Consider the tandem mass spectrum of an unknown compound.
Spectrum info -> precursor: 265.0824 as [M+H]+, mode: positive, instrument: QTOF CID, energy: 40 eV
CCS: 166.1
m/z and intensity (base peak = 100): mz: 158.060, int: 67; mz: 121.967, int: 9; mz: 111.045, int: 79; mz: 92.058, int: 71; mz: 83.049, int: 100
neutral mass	264.0746
precursor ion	C12H13N2O5+
fragments	111.045 C6H7O2+, 83.049 C5H7O+
formula	C12H12N2O5
rdbe	8
groups	carboxylic acid, amide, furan
smiles	Cc1cc(C(=O)NCc2cc(C)c(C(=O)O)o2)no1
name	3-methyl-5-{[(5-methyl-1,2-oxazol-3-yl)formamido]methyl}furan-2-carboxylic acid
